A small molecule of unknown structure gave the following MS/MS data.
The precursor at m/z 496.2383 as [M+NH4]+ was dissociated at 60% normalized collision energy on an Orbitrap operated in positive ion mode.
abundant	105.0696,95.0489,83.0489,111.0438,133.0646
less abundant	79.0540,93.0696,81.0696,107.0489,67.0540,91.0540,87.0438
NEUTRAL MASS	478.2050
PRECURSOR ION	C21H38NO12+
FRAGMENTS	133.0646 C9H9O+, 111.0438 C6H7O2+, 105.0696 C8H9+, 95.0489 C6H7O+, 83.0489 C5H7O+
FORMULA	C21H34O12
RDBE	5
CLASS	Terpene glycosides
NP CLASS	Terpenoids > Monoterpenoids > Iridoids monoterpenoids
GROUPS	ester; alcohol; glycoside
SMILES	C(O)C1(O)C(O)CC2C(COC3OC(CO)C(O)C(O)C3O)=COC(OC(=O)CC(C)C)C21
NAME	Kanokoside B
